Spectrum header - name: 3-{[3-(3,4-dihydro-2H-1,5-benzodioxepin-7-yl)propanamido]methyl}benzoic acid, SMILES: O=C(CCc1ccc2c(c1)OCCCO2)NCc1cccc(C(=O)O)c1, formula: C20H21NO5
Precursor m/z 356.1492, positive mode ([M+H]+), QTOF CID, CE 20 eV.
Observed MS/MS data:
119.050	5	C8H7O+
133.066	2	C9H9O+
134.061	14	C8H8NO+
135.045	27	C8H7O2+
136.077	16	C8H10NO+
152.072	48	C8H10NO2+
159.081	4	C11H11O+
161.060	17	C10H9O2+
163.076	87	C10H11O2+
177.092	5	C11H13O2+
203.071	33	C12H11O3+
205.086	36	C12H13O3+
296.129	3	C18H18NO3+
321.113	6	C20H17O4+
338.140	100	C20H20NO4+
356.151	20	C20H22NO5+
